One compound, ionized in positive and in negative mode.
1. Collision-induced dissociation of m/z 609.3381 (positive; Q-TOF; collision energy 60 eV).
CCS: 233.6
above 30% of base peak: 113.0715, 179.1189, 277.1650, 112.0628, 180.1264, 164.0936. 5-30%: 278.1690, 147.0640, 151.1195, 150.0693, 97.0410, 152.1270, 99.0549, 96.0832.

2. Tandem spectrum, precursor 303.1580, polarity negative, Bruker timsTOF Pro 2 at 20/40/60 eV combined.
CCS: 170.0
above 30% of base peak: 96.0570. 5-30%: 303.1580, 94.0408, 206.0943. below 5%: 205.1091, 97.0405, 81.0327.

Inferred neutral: 304.1654 from 609.3381 as [2M+H]+, 304.1653 from 303.1580 as [M-H]-
formula	C14H20N6O2
fragments	from the [M-H]- precursor, 206.0943 C10H12N3O2-; 96.0570 C4H6N3-; 94.0408 C4H4N3-
name	2-(1-methyl-1H-1,2,3-triazol-5-yl)-N-[(1S,2R)-2-[(1-methyl-1H-pyrazol-4-yl)oxy]cyclopentyl]acetamide
smiles	c1c(OC2CCCC2NC(=O)Cc2cnnn2C)cnn1C
